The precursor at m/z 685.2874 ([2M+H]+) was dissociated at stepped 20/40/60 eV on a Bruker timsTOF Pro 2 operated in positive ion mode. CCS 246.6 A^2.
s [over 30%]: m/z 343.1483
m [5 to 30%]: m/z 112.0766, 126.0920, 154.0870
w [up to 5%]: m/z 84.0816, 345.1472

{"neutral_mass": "342.1402", "formula": "C19H22N2O2S", "fragments": "154.0870 C8H12NO2+, 126.0920 C7H12NO+, 112.0766 C6H10NO+, 84.0816 C5H10N+", "smiles": "CC(=O)N1CCC(C(=O)Nc2cccc(-c3sccc3C)c2)CC1"}
